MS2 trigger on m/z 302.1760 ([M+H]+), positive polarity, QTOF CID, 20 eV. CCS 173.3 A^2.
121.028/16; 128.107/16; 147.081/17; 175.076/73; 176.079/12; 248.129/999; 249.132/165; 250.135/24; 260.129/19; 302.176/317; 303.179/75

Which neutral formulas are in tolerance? C11H23N7OS (+0.8 ppm), C10H25ClFN5O2 (+2.1 ppm), C18H23NO3 (+3.1 ppm), C16H25F2NS (+3.8 ppm), C16H20FN5 (-5.1 ppm); 17 CHNOPSFCl formulas within 10 ppm. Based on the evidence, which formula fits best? C18H23NO3. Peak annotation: 248.129 C14H18NO3+, 175.076 C11H11O2+. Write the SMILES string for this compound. O=C(c1ccccc1OCC1CC1)N1CCC2(CCOC2)C1.
